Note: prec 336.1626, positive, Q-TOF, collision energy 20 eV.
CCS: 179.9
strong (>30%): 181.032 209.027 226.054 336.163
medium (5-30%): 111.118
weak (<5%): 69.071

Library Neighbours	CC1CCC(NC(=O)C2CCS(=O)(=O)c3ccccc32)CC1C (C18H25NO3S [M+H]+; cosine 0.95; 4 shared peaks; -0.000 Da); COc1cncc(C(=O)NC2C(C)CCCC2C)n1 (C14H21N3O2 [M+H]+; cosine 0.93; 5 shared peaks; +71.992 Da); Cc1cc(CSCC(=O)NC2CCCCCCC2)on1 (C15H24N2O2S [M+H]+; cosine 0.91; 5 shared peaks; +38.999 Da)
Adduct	[M+H]+
Candidate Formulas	C18H25NO3S (-0.6 ppm), C19H18FN5 (+2.1 ppm), C13H23ClFN5O2 (+8.6 ppm); 38 CHNOPSFCl formulas within 10 ppm
Formula	C18H25NO3S
Precursor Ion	C18H26NO3S+
Fragments	226.054 C10H12NO3S+, 209.027 C10H9O3S+, 181.032 C9H9O2S+, 111.118 C8H15+
Smiles	CC1CCCC(NC(=O)C2CCS(=O)(=O)c3ccccc32)C1C
